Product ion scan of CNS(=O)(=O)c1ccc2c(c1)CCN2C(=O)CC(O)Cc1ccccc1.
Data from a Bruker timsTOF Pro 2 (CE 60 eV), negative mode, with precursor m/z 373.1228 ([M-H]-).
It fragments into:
63.9631=7
64.9704=4
92.9889=27
93.9974=20
116.0504=22
117.0585=100
132.0466=10
133.0534=59
154.0103=2
180.0131=5
181.0198=74
211.0544=57
CCS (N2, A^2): 191.1
